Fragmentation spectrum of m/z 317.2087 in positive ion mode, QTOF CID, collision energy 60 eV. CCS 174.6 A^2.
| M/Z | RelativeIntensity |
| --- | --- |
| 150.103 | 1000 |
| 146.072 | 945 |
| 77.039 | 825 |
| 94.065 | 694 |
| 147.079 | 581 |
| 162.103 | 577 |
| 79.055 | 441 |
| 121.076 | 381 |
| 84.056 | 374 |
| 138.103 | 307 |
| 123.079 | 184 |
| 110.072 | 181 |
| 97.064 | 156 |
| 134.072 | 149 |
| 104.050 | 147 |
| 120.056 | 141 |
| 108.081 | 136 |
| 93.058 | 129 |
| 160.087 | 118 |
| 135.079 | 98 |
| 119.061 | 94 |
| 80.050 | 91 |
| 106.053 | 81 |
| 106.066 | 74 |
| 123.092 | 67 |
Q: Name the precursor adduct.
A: [M+H]+
Q: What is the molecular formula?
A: C16H24N6O
Q: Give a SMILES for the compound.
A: C1(CNc2nc(C)cc(CC)n2)CC(c2nncn2C)CC1O
